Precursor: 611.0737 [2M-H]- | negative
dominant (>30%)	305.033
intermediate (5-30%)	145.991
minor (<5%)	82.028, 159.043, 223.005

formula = C10H9F3N4O2S
rdbe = 7
smiles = O=S(=O)(Cc1ccccc1C(F)(F)F)Nc1nnc[nH]1
instrument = Bruker timsTOF Pro 2
collision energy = 40 eV
ccs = 211.8
